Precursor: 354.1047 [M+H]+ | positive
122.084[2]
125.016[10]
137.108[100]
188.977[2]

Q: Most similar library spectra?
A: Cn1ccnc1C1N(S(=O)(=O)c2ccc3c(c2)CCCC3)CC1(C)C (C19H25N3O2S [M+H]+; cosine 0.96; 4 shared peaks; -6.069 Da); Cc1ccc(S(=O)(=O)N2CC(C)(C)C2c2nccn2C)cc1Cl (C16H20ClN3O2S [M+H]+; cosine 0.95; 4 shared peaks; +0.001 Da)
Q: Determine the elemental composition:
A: C16H20ClN3O2S
Q: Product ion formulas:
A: 137.108 C8H13N2+; 125.016 C7H6Cl+
Q: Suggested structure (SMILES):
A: Cc1cccc(Cl)c1S(=O)(=O)N1CC(C)(C)C1c1nccn1C
Q: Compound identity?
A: 2-[1-(2-chloro-6-methylbenzenesulfonyl)-3,3-dimethylazetidin-2-yl]-1-methyl-1H-imidazole
Q: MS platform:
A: Bruker timsTOF Pro 2
Q: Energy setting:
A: 40 eV
Q: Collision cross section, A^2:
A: 173.6
